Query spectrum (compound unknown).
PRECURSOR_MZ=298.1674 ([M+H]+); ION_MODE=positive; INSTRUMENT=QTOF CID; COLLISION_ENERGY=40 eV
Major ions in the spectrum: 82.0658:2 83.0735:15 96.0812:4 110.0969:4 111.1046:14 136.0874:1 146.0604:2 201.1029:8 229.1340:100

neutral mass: 297.1590
formula: C16H19N5O
rdbe: 10
groups: tertiary amine, nitrile, benzene ring, piperidine
smiles: N#Cc1ccccc1OCCN1CCCCC1c1nc[nH]n1
